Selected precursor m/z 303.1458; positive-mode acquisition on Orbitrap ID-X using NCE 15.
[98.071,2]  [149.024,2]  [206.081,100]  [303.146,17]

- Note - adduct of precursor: [M+H]+
- Formulas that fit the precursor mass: C14H26Cl2F2 (+1.9 ppm), C15H18N4O3 (+2.1 ppm), C14H23ClN2O3 (-4.0 ppm); 16 CHNOPSFCl formulas within 5 ppm
- What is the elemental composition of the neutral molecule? C15H18N4O3
- Product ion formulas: 206.081 C11H12NO3+
- Please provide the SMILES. Cc1nc(C)n(C(C)CNC(=O)c2ccc3c(c2)OCO3)n1
- Name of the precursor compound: N-[2-(3,5-dimethyl-1H-1,2,4-triazol-1-yl)propyl]-1,3-benzodioxole-5-carboxamide
